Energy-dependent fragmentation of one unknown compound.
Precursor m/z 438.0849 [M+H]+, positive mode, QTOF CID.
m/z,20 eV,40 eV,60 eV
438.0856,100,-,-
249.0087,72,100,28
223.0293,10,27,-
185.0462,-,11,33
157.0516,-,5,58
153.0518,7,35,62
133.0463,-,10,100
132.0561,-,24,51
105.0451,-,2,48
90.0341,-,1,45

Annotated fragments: 185.0462 C9H5N4O+. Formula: C18H14F3N5O3S. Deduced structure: O=C(NCCc1ccc(C(F)(F)F)cc1)c1nc2n(n1)-c1ccccc1S(=O)(=O)N2.
